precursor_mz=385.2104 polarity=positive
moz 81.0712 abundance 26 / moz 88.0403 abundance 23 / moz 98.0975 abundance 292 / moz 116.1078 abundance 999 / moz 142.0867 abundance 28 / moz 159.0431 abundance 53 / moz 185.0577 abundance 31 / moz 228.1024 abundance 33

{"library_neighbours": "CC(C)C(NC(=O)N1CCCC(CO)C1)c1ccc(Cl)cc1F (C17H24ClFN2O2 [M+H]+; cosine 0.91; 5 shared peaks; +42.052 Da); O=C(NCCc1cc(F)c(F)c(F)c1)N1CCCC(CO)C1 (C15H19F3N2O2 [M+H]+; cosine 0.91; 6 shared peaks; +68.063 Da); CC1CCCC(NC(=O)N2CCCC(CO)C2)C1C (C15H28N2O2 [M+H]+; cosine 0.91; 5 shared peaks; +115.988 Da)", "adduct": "[M+H]+", "neutral_mass": "384.2025", "candidate_formulas": "C15H25FN8O3 (-0.6 ppm), C20H27F3N2O2 (+1.7 ppm), C15H28N8O2S (-6.4 ppm), C12H29FN8O3S (-9.4 ppm); 65 CHNOPSFCl formulas within 10 ppm", "formula": "C20H27F3N2O2", "rdbe": "7", "smiles": "O=C(NCC1(c2cccc(C(F)(F)F)c2)CCCC1)N1CCCC(CO)C1", "instrument": "Bruker timsTOF Pro 2", "collision_energy": "40 eV", "ccs": "182.9"}
